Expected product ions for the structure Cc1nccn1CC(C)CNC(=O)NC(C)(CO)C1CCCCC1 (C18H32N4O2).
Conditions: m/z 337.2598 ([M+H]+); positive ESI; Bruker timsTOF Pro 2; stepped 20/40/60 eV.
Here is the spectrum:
strong (>30%): 115.087 [C5H11N2O+] 255.207 [C14H27N2O2+] 337.260 [C18H33N4O2+]
medium (5-30%): 72.081 [C4H10N+] 73.040 [C2H5N2O+] 83.061 [C4H7N2+] 180.114 [C9H14N3O+]
weak (<5%): 81.070 [C6H9+] 154.135 [C8H16N3+] 197.140 [C9H17N4O+]
